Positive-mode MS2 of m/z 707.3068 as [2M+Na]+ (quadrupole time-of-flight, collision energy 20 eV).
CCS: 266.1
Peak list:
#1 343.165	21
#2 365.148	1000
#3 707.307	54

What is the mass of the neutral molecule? 342.1580. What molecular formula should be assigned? C19H22N2O4. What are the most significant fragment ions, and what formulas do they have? 365.148 C19H22N2NaO4+.
